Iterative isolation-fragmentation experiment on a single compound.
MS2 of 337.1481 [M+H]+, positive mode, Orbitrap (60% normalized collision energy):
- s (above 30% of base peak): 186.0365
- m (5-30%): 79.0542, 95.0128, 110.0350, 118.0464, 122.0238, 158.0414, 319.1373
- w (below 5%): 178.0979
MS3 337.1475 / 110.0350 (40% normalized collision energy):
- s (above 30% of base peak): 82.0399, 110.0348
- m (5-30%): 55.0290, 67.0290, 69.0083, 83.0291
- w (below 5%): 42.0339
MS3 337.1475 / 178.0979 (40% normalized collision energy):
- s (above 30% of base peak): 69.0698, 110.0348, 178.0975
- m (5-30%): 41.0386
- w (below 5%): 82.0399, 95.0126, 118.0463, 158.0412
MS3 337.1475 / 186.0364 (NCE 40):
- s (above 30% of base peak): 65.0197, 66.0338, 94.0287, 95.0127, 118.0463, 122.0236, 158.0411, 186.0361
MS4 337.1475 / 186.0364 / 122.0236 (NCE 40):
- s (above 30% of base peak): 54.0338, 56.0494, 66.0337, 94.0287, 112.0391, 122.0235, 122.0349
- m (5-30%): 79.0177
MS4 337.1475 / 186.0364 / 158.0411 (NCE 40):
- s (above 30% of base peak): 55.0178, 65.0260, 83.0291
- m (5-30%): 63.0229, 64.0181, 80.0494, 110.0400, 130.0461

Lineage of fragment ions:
C16H19F2N4O2+, minus C12H15F2NO gives C4H4N3O+
C16H19F2N4O2+, minus C7H7F2NO gives C9H12N3O+
C16H19F2N4O2+, minus C8H13N3 gives C8H6F2NO2+, minus C2H2F2 gives C6H4NO2+
C16H19F2N4O2+, minus C8H13N3 gives C8H6F2NO2+, minus CO gives C7H6F2NO+
formula	C16H18F2N4O2
smiles	O=C(Nc1cc(C2CCCC2)[nH]n1)c1ccc(OCC(F)F)nc1
